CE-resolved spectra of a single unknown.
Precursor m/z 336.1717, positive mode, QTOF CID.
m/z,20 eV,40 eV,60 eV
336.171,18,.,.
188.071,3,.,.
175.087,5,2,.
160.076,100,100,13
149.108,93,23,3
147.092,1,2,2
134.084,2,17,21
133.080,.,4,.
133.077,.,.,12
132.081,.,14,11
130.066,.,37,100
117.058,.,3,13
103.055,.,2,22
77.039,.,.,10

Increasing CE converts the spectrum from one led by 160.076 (C10H10NO+) to one led by 130.066 (C9H8N+).
{"adduct": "[M+H]+", "fragments": "160.076 C10H10NO+, 149.108 C9H13N2+, 134.084 C8H10N2+, 133.077 C8H9N2+, 132.081 C9H10N+, 130.066 C9H8N+, 117.058 C8H7N+, 103.055 C8H7+", "formula": "C20H21N3O2", "smiles": "COc1cccc2[nH]cc(CC(=O)N3CCN(C)c4ccccc43)c12"}
